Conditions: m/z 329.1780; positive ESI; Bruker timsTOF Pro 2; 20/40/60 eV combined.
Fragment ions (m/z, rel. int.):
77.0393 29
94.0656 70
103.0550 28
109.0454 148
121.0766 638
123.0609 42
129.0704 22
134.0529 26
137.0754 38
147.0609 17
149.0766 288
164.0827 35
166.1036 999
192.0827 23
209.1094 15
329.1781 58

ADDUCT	[M+H]+
FORMULA	C18H21FN4O
SMILES	CC1c2ccc(F)cc2CCN1C(=O)NC1CCc2cn[nH]c2C1
